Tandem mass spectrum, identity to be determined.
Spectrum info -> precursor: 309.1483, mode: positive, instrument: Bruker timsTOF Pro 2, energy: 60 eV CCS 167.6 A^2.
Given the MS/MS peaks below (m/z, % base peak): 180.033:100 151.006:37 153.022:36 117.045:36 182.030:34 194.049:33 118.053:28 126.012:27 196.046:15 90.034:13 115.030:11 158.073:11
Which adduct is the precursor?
[M+H]+
Give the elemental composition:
C15H21ClN4O
Proposed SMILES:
Cc1c(Cl)cnc(N2CCCN(C(C)CO)CC2)c1C#N
